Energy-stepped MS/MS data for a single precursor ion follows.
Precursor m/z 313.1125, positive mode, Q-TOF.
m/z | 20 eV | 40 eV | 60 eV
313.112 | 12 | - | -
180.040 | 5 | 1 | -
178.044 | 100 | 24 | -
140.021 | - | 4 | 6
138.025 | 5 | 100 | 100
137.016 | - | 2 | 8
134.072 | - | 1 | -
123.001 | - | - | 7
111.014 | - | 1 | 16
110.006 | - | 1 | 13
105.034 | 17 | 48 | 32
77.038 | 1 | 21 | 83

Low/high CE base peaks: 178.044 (C8H8N3S+) / 138.025 (C6H6N2S+).
{"adduct": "[M+H]+", "fragments": "178.044 C8H8N3S+; 138.025 C6H6N2S+; 111.014 C5H5NS+; 110.006 C5H4NS+; 105.034 C7H5O+; 77.038 C6H5+", "formula": "C16H16N4OS", "smiles": "CN(Cc1nc(-c2cnn(C)c2)cs1)C(=O)c1ccccc1"}
